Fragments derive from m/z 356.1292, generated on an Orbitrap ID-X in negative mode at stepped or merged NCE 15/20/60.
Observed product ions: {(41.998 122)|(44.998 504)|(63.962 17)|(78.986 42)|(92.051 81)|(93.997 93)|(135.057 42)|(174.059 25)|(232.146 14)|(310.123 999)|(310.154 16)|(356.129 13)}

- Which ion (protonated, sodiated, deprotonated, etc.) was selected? [M+HCOO]-
- Formulas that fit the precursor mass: C14H21N3O3S (+2.0 ppm), C13H26ClNO3S (-3.8 ppm), C12H23FNO5P (+3.9 ppm), C10H20F2N5O2P (-4.1 ppm); 19 CHNOPSFCl formulas within 5 ppm
- Molecular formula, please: C14H21N3O3S
- Major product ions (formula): 310.123 C14H20N3O3S-; 93.997 CH4NO2S-; 92.051 C6H6N-; 78.986 CH3O2S-; 41.998 CNO-
- Class-specific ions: 41.998 = cyanate
- Detected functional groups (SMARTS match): amide, sulfonamide, pyridine, piperidine
- Please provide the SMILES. Cc1ncccc1C(=O)NCC1CCN(S(C)(=O)=O)CC1
